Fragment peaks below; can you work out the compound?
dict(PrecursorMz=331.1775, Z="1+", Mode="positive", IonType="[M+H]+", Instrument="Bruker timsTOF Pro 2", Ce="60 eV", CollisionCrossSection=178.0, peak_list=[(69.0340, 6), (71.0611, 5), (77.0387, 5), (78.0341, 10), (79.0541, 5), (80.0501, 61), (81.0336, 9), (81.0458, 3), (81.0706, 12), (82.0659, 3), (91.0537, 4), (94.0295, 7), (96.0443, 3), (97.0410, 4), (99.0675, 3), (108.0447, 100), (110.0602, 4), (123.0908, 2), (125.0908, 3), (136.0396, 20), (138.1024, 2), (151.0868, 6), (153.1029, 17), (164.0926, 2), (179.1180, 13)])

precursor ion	C17H23N4O3+
formula	C17H22N4O3
rdbe	9
smiles	C1CC1c1ocnc1C(=O)N1CCCC(c2nnc(CC)o2)C1C
name	(2S,3S)-1-(5-cyclopropyl-1,3-oxazole-4-carbonyl)-3-(5-ethyl-1,3,4-oxadiazol-2-yl)-2-methylpiperidine
